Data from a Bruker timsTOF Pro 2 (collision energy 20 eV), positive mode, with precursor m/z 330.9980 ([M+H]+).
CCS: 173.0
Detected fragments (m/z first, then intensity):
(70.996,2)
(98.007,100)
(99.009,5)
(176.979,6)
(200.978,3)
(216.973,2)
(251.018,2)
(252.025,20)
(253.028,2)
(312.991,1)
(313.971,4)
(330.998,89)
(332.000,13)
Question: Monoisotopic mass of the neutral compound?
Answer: 329.9900
Question: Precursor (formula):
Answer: C12H12ClN2O3S2+
Question: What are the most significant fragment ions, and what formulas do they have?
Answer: 313.971 C12H9ClNO3S2+, 176.979 C4H5N2O2S2+, 98.007 C4H4NS+
Question: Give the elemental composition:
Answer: C12H11ClN2O3S2
Question: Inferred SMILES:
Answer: O=S(=O)(NCc1cscn1)c1cc(Cl)cc2c1OCC2
Question: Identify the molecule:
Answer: 5-chloro-N-[(1,3-thiazol-4-yl)methyl]-2,3-dihydro-1-benzofuran-7-sulfonamide
